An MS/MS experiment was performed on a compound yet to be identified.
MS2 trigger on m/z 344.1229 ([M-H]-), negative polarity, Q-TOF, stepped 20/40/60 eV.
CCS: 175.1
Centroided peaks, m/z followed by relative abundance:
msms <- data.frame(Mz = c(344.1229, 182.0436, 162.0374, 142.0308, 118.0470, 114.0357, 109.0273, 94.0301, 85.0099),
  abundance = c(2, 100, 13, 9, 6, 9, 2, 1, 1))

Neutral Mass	345.1300
Precursor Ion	C15H17F3N3O3-
Fragments	182.0436 C6H7F3NO2-; 162.0374 C6H6F2NO2-; 142.0308 C6H5FNO2-
Formula	C15H18F3N3O3
Smiles	Cc1cc(C)c(CNC(=O)N2CC(C(=O)O)C(C(F)(F)F)C2)cn1
